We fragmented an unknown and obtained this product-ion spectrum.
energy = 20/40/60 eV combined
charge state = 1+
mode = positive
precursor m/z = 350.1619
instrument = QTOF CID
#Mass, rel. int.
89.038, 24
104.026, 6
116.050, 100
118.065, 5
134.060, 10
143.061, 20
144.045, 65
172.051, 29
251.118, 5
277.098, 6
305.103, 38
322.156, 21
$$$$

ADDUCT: [M+H]+
FRAGMENTS: 305.103 C17H13N4O2+; 251.118 C16H15N2O+; 172.051 C9H6N3O+; 144.045 C9H6NO+; 143.061 C9H7N2+; 134.060 C8H8NO+; 116.050 C8H6N+; 89.038 C7H5+
FORMULA: C19H19N5O2
RDBE: 13
SMILES: N(CC)C(=O)c1ccc(NC(=O)c2ccccc2-n2ccnn2)c(C)c1
